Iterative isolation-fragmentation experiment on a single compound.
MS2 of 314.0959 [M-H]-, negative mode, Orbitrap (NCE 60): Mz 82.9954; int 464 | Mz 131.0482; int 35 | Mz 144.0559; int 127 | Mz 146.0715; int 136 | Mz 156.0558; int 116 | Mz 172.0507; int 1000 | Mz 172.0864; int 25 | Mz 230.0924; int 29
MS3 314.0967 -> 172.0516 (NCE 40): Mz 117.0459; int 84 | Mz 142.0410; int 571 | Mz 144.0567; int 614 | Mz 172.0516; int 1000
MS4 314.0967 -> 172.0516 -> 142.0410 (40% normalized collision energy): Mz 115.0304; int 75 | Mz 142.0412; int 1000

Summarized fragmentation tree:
C16H16N3O2S- -(C7H10OS)-> C9H6N3O- -(CH2O)-> C8H4N3-
Q: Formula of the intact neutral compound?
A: C16H17N3O2S
Q: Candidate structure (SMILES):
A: O=C(Cn1c(NCCCO)nc2ccccc21)c1cccs1
